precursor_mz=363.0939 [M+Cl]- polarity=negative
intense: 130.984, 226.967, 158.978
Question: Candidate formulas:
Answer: C18H20N2O2S (-0.2 ppm), C10H16N8O5 (+0.4 ppm), C14H23ClF2O4 (-2.4 ppm), C11H17FN8OS (+4.5 ppm); 27 CHNOPSFCl formulas within 5 ppm
Question: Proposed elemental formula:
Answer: C18H20N2O2S
Question: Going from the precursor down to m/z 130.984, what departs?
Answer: C11H19ClNO2
Question: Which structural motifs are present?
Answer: amide, benzene ring, thiophene
Question: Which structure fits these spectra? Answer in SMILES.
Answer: CN(C)C(=O)c1cc2c(s1)CCC(C(=O)Nc1ccccc1)C2
Question: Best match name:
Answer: N2,N2-DIMETHYL-N5-PHENYL-4,5,6,7-TETRAHYDRO-1-BENZOTHIOPHENE-2,5-DICARBOXAMIDE
Question: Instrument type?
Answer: Orbitrap ID-X
Question: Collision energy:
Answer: merged NCE 20/60
